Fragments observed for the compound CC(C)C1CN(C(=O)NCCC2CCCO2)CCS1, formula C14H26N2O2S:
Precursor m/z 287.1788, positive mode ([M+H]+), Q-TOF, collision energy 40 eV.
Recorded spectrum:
# Tall (above 30% of base peak)
116.0171, 146.1004
# Medium (5-30%)
81.0704, 90.0377, 97.0653, 101.0424, 104.0170, 129.0737
